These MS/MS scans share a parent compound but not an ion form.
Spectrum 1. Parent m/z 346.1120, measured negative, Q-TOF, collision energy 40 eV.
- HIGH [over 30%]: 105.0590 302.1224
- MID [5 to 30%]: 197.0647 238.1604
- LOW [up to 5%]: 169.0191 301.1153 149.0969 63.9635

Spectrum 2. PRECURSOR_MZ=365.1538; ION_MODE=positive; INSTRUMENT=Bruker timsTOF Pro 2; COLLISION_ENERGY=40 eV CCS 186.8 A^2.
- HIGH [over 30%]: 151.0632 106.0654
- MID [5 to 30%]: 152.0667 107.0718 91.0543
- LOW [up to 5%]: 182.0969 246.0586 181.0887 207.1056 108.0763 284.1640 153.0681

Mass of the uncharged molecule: 347.1193 from 346.1120 as [M-H]-, 347.1200 from 365.1538 as [M+NH4]+.
Which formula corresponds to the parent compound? C18H21NO4S
Label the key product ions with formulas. from the [M+NH4]+ precursor, 151.0632 C8H9NO2+; 106.0654 C7H8N+; 91.0543 C7H7+
Putative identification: 2-[3-(2-tert-butylbenzenesulfonamido)phenyl]acetic acid
Elucidated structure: CC(C)(C)c1ccccc1S(=O)(=O)Nc1cccc(CC(=O)O)c1
